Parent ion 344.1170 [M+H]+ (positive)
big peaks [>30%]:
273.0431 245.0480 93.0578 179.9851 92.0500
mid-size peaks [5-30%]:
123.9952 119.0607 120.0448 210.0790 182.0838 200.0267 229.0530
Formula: C18H18ClN3O2
Fragments: 273.0431 C14H10ClN2O2+, 245.0480 C13H10ClN2O+, 93.0578 C6H7N+
Smiles: c1cnc(C)cc1C(=O)Nc1cc(Cl)ccc1C(=O)N1CCCC1
Instrument: Bruker timsTOF Pro 2
Collision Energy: 60 eV
Ccs: 189.1
